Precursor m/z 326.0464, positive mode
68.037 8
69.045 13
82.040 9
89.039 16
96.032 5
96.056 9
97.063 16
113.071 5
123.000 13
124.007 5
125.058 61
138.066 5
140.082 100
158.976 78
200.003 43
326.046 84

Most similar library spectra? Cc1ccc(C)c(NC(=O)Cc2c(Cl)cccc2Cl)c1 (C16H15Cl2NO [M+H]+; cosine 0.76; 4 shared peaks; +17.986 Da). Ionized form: [M+H]+. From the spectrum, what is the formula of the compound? C14H13Cl2N3O2. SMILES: c1nc(N(C)C(=O)Cc2c(Cl)cccc2Cl)ncc1OC. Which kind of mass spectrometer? Orbitrap ID-X, MSn scans merged into one pseudo-MS2. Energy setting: stepped or merged NCE 15/20/30/40/60.
